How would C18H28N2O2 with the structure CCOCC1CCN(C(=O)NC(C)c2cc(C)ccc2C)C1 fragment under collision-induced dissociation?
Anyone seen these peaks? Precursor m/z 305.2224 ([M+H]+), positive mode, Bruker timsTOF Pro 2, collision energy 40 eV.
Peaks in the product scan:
n|m/z|Abundance|ion
1|84.081|21|C5H10N+
2|91.055|5|C7H7+
3|105.071|19|C8H9+
4|112.076|4|C6H10NO+
5|115.055|3|C9H7+
6|117.070|4|C9H9+
7|118.078|4|C9H10+
8|128.071|4|C6H10NO2+
9|130.124|12|C7H16NO+
10|131.086|13|C10H11+
11|133.102|100|C10H13+
12|156.103|6|C8H14NO2+
Collision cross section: 177.2
